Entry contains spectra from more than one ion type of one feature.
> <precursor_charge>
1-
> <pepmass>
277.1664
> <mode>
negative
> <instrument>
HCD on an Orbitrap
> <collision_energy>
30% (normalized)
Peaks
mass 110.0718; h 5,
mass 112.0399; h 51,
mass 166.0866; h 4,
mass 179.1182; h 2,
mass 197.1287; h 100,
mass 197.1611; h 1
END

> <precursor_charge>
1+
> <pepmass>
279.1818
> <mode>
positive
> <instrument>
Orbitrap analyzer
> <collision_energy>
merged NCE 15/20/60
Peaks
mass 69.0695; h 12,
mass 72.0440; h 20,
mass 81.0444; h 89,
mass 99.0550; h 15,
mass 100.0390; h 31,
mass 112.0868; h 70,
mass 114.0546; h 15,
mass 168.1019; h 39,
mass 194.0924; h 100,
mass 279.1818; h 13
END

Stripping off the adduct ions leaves 278.1737 from 277.1664 as [M-H]-; 278.1745 from 279.1818 as [M+H]+.
1. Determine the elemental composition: C14H22N4O2
2. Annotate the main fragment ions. from the [M+H]+ precursor, 194.0924 C9H12N3O2+, 168.1019 C9H14NO2+, 112.0868 C5H10N3+, 100.0390 C4H6NO2+, 81.0444 C4H5N2+
3. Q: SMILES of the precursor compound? CN(Cc1ccn[nH]1)C(=O)CCC(=O)NC1CCCC1
